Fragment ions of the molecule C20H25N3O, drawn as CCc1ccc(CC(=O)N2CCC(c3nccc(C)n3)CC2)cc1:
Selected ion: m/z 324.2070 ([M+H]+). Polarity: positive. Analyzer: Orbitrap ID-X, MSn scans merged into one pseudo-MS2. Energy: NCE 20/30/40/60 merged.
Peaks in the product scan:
<peaks>
178.134:59 = C10H16N3+
176.118:35 = C10H14N3+
161.107:100 = C10H13N2+
147.092:12 = C9H11N2+
146.084:25 = C9H10N2+
145.076:44 = C9H9N2+
133.076:17 = C8H9N2+
132.068:19 = C8H8N2+
131.060:7 = C8H7N2+
121.076:4 = C7H9N2+
119.085:5 = C9H11+
118.053:4 = C7H6N2+
104.062:5 = C8H8+
96.044:8 = C5H6NO+
95.060:8 = C5H7N2+
91.054:13 = C7H7+
82.065:11 = C5H8N+
78.034:4 = C5H4N+
65.039:5 = C5H5+
56.049:4 = C3H6N+
</peaks>
